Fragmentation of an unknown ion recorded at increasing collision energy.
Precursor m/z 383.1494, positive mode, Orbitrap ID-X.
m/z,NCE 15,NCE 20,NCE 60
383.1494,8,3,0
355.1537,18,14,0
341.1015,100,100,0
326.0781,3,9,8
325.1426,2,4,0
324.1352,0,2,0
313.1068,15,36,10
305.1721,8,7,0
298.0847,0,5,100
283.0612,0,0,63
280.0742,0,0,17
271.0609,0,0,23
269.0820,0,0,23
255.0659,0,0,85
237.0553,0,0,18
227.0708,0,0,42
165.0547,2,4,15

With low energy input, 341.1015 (C19H17O6+) is the prominent product ion; with high energy input, 298.0847 (C17H14O5+) is.
Give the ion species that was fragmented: [M+H-H2O]+
Formula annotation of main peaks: 355.1537 C21H23O5+; 341.1015 C19H17O6+; 313.1068 C18H17O5+; 298.0847 C17H14O5+; 283.0612 C16H11O5+; 280.0742 C17H12O4+; 271.0609 C15H11O5+; 269.0820 C16H13O4+
Which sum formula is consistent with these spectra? C22H24O7
What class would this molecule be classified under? Phenylpropanoids and polyketides > Tannins
Biosynthesis-based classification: Shikimates and Phenylpropanoids; Lignans
Any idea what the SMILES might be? COC1=C(OC)C(=O)C23C(=C1)CC(C)C2(C)C(O)c1cc2c(c(OC)c13)OCO2
What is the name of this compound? Heteroclitin G
